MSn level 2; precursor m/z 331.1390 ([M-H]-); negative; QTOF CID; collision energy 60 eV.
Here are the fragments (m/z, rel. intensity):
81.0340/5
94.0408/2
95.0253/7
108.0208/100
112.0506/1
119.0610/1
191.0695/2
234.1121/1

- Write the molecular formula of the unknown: C14H19F3N4O2
- Enter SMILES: NC(=O)Cn1cc(NC(=O)CC2CCC(C(F)(F)F)CC2)cn1
